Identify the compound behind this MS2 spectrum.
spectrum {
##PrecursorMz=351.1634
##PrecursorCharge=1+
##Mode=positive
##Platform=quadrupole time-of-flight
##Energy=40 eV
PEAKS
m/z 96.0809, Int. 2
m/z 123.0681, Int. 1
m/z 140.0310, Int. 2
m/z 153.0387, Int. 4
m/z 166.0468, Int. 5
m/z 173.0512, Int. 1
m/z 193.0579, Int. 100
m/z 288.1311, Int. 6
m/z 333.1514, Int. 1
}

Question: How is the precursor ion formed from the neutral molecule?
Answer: [M+H]+
Question: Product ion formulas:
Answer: 288.1311 C16H16F2N3+; 193.0579 C10H7F2N2+
Question: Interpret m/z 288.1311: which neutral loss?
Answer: CH5NO2
Question: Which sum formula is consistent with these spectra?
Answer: C17H20F2N4O2
Question: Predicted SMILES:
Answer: NC(=O)CC1(O)CCCN(Cc2ccn(-c3ccc(F)cc3F)n2)C1
Question: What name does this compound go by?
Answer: 2-(1-{[1-(2,4-difluorophenyl)-1H-pyrazol-3-yl]methyl}-3-hydroxypiperidin-3-yl)acetamide
